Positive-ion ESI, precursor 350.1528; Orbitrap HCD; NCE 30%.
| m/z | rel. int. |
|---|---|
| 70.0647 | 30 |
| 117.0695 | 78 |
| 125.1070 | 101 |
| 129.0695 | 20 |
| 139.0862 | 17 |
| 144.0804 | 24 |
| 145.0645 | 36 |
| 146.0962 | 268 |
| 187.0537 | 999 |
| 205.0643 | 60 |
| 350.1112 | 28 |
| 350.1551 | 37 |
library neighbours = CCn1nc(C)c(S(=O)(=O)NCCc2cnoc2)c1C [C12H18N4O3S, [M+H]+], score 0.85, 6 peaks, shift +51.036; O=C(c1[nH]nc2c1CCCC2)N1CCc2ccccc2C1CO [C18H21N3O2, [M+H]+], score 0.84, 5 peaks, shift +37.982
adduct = [M+H]+
formula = C17H23N3O3S
precursor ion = C17H24N3O3S+
fragments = 187.0537 C7H11N2O2S+; 146.0962 C10H12N+; 145.0645 C10H9O+; 125.1070 C7H13N2+; 117.0695 C9H9+; 70.0647 C4H8N+
rdbe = 8
groups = sulfonamide, benzene ring, pyrazole
smiles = CCn1nc(C)c(S(=O)(=O)NCC2Cc3ccccc3CO2)c1C
